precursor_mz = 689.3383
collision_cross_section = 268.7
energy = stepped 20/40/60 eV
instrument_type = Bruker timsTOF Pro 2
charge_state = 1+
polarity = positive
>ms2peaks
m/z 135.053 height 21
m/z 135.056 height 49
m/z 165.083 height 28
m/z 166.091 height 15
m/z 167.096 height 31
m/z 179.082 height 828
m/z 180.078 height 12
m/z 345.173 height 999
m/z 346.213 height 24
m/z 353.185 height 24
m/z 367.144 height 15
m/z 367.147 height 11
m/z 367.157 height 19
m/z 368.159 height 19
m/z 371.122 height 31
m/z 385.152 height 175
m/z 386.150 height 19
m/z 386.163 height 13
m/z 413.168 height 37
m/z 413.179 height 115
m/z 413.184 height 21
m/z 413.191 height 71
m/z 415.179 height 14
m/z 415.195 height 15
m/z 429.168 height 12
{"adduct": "[2M+H]+", "neutral_mass": "344.1649", "formula": "C18H21FN4O2", "smiles": "CC1Cc2c(C(=O)N3CCN(C)c4cc(F)ccc43)n[nH]c2C(C)O1"}
